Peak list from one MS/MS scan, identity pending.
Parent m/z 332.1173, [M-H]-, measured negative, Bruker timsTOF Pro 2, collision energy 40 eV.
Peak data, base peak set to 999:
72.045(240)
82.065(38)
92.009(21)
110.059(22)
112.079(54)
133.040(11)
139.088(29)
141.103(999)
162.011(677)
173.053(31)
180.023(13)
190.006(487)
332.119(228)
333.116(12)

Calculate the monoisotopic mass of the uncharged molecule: 333.1244. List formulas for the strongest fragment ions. 190.006 C10H5ClNO-, 162.011 C9H5ClN-, 141.103 C7H13N2O-, 112.079 C6H10NO-, 82.065 C5H8N-, 72.045 C3H6NO-. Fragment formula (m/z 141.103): C7H13N2O-. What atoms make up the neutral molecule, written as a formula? C17H20ClN3O2. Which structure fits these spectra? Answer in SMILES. CNC(=O)C1CCCN(C(=O)Cc2c[nH]c3cc(Cl)ccc23)C1.
